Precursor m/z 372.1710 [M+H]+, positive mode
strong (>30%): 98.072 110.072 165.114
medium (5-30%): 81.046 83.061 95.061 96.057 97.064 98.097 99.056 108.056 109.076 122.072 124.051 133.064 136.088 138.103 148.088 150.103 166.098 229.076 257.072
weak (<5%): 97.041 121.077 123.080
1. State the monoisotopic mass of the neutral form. 371.1627
2. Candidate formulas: C15H25N5O4S (+2.7 ppm), C12H24ClF2N7O2 (-2.9 ppm), C10H23ClF5N7 (+3.7 ppm), C11H25N5O9 (-4.1 ppm), C19H17N9 (+8.2 ppm); 72 CHNOPSFCl formulas within 10 ppm
3. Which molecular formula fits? C15H25N5O4S
4. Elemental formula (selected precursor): C15H26N5O4S+
5. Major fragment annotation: 165.114 C8H13N4+; 150.103 C8H12N3+; 110.072 C5H8N3+; 98.072 C4H8N3+; 96.057 C4H6N3+
6. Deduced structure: CC1CN(S(=O)(=O)NC2CCCN(c3ccnn3C)C2=O)CC(C)O1
7. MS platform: Bruker timsTOF Pro 2
8. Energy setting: 60 eV
9. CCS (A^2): 187.8
